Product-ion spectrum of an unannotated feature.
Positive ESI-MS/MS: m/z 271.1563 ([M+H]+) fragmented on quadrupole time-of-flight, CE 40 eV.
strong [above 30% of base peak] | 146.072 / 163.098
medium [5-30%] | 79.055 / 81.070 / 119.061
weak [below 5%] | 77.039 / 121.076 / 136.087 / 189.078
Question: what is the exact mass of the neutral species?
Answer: 270.1481
Question: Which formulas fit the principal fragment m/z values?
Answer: 189.078 C9H9N4O+; 163.098 C8H11N4+; 146.072 C8H8N3+; 81.070 C6H9+; 79.055 C6H7+
Question: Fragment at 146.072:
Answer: C8H8N3+
Question: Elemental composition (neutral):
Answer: C15H18N4O
Question: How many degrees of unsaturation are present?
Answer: 9
Question: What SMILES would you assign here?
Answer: Cc1[nH]c2ncnc(NC(=O)C3CC3C3CC3)c2c1C
